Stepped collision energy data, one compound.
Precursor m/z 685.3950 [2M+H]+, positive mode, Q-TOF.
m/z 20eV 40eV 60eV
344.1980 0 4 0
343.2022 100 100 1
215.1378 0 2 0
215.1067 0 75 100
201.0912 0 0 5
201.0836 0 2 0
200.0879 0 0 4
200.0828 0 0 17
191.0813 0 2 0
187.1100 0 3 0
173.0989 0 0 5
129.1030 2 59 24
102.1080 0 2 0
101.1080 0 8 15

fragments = 343.2022 C20H27N2O3+; 129.1030 C6H13N2O+; 101.1080 C5H13N2+
formula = C20H26N2O3
smiles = Cc1cc2c(cc1C)C1(CCO2)CC1C(=O)N1CCCN(C)C(=O)C1
